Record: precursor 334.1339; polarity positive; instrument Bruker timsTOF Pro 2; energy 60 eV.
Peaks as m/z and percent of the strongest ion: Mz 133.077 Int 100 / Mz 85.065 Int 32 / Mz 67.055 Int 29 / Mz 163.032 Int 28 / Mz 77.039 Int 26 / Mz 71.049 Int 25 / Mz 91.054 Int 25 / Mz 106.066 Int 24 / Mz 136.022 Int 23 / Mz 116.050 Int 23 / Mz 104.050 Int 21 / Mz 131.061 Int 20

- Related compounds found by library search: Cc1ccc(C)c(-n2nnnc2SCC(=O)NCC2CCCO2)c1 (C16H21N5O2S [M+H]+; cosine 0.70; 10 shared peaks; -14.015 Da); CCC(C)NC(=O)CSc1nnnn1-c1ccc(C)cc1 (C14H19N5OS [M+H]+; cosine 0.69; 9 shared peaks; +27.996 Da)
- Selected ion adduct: [M+H]+
- What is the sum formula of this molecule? C15H19N5O2S
- Neutral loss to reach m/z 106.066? C8H12N4O2S
- Known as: 2-{[1-(2-methylphenyl)-1H-1,2,3,4-tetrazol-5-yl]sulfanyl}-N-[(oxolan-2-yl)methyl]acetamide
- Annotation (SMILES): Cc1ccccc1-n1nnnc1SCC(=O)NCC1CCCO1
